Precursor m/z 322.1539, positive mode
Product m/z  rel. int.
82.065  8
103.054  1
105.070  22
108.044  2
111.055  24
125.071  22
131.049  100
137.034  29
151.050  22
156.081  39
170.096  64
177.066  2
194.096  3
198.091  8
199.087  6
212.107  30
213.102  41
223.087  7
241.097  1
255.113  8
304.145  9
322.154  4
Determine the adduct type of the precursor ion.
[M+H]+
Formula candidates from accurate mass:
C9H17F2N9O2 (-2.2 ppm), C12H24FN5S2 (+2.8 ppm), C19H19N3O2 (-3.4 ppm), C17H18F3N3 (+4.2 ppm); 17 CHNOPSFCl formulas within 5 ppm
Identify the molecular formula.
C19H19N3O2
Identify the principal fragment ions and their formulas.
213.102 C13H13N2O+; 170.096 C12H12N+; 156.081 C11H10N+; 151.050 C7H7N2O2+; 137.034 C6H5N2O2+; 131.049 C9H7O+; 111.055 C5H7N2O+; 105.070 C8H9+
Tentative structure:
COc1ncccc1NC(=O)CC(c1ccccc1)n1cccc1
Instrument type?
Orbitrap ID-X
Energy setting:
NCE 20%
